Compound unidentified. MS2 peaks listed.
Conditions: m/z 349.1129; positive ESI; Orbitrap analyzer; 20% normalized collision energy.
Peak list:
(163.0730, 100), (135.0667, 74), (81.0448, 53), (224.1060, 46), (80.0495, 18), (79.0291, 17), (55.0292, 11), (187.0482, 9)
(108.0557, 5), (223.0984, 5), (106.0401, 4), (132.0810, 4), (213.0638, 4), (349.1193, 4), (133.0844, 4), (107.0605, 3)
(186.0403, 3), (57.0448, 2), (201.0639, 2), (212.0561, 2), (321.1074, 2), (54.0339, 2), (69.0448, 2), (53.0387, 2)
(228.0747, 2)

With [M+H]+ as the ion type, we get M = 349.1129 - 1.0073 = 348.1056.
We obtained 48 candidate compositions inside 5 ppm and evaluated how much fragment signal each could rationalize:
C14H11F3N8 -0.7 ppm, 99%
C9H17FN10S2 -2.0 ppm, 99%
C11H18ClFN8S +2.5 ppm, 93%
C11H12N10O4 +3.8 ppm, 86%
C11H12F4N8O -4.0 ppm, 98%
Equal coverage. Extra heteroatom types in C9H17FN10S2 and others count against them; C14H11F3N8 stands (-0.7 ppm, RDBE 12).
Major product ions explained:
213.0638 C10H8F3N2+, loss of C4H4N6
187.0482 C8H6F3N2+, loss of C6H6N6
186.0403 C8H5F3N2+, loss of C6H7N6
Product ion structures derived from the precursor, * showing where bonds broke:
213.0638 *CCn1c(C(F)(F)F)nc2ccccc21
187.0482 *n1c(C(F)(F)F)nc2ccccc21
186.0403 *n1c(C(F)(F)F)nc2ccccc21
Compound: FC(F)(F)c1nc2ccccc2n1CCNc1ccc2nnnn2n1; Formula: C14H11F3N8
Be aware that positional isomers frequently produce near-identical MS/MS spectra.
